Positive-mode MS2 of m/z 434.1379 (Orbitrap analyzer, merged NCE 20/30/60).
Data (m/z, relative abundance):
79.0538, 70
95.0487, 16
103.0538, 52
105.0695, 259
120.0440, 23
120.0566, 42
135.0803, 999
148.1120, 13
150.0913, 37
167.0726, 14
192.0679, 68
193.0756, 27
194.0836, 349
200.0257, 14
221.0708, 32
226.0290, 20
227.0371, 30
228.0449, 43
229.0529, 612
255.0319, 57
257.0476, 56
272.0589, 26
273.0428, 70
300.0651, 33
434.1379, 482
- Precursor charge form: [M+H]+
- Calculate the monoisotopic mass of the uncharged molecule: 433.1306
- Deduce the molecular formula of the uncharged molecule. C23H20ClN5O2
- Enter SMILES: c1ncccc1-c1c(C(=O)NC(C)c2ccc(OC)cc2)nnn1-c1ccc(Cl)cc1
